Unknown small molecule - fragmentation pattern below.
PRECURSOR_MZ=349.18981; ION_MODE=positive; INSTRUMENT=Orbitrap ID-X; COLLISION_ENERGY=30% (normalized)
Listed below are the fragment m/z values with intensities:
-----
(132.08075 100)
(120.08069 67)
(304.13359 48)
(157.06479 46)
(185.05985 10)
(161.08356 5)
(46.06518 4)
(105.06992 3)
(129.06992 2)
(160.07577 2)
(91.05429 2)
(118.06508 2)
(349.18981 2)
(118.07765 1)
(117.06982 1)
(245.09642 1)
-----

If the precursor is [M+H]+, then M = 349.18981 - 1.0073 = 348.1825 Da.
With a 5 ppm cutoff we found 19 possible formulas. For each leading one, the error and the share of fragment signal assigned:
C15H21FN8O +0.9 ppm, 80%
C12H22F2N8O2 -2.4 ppm, 79%
C22H24N2O2 -3.6 ppm, 100%
C13H26FN6O2P -3.9 ppm, 83%
C22H24N2O2 is favoured by the fragmentation data (-3.6 ppm; RDBE 12).
Proposed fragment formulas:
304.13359 C20H18NO2+, loss of dimethylamine or ethylamine (C2H7N)
185.05985 C12H9O2+, loss of C10H16N2
161.08356 C10H11NO+, loss of C12H14NO
157.06479 C11H9O+, loss of C11H16N2O
132.08075 C9H10N+, loss of C13H15NO2
120.08069 C8H10N+, loss of C14H15NO2
46.06518 C2H8N+, loss of C20H17NO2
Explained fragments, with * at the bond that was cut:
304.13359 *C(CNC(=O)COc1ccc2ccccc2c1)c1ccccc1
185.05985 *C(=O)COc1ccc2ccccc2c1
161.08356 *CC(=O)NCC(*)c1ccccc1
157.06479 *COc1ccc2ccccc2c1
Everything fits CN(C)C(CNC(=O)COc1ccc2ccccc2c1)c1ccccc1, a C22H24N2O2 molecule.
